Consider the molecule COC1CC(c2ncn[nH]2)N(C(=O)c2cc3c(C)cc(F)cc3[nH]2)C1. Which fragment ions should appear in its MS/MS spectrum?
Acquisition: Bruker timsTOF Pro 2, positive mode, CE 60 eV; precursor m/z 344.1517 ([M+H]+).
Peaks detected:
68.050   2 C4H6N+, 70.041   8 C2H4N3+, 75.024   3, 78.035   8, 96.056   10, 100.076   4 C5H10NO+, 101.040   6, 120.056   17, 121.046   100, 137.082   7 C6H9N4+, 148.056   36 C9H7FN+, 169.112   2, 176.051   20 C10H7FNO+
Ion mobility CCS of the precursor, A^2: 180.9
